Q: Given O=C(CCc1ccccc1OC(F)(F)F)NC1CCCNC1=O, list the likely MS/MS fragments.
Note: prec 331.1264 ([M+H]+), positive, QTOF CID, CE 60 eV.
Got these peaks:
ions = [(103.055,999,"C8H7+"),(70.065,576,"C4H8N+"),(109.045,548),(77.039,422,"C6H5+"),(97.076,155,"C5H9N2+"),(115.087,147,"C5H11N2O+"),(83.029,98),(130.066,57)]
